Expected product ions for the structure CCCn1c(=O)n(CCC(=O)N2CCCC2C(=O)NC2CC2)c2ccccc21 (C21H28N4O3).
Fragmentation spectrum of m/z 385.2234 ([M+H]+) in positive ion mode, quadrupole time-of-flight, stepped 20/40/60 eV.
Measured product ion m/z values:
<119.0610, 80> C7H7N2+;<124.0761, 23> C7H10NO+;<147.0560, 160> C8H7N2O+;<177.1032, 48> C10H13N2O+;<189.1034, 988> C11H13N2O+;<231.1145, 1000> C13H15N2O2+;<328.1666, 22> C18H22N3O3+;<385.2244, 111> C21H29N4O3+
Ion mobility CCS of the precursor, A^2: 191.3
